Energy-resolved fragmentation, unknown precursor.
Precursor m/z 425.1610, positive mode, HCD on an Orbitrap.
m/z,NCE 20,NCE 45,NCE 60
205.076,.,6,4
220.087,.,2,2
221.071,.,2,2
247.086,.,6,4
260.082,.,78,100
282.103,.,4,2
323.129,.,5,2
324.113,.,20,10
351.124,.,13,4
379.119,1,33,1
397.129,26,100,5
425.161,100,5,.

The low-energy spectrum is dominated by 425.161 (C25H21N4O3+), the high-energy spectrum by 260.082 (C16H10N3O+).
ADDUCT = [M+H]+
FORMULA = C25H20N4O3
SMILES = CCOC(=O)c1cccc(NC(=O)c2cnc(-c3ccccc3)nc2-c2ccncc2)c1
NAME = ETHYL 3-[2-PHENYL-4-(PYRIDIN-4-YL)PYRIMIDINE-5-AMIDO]BENZOATE
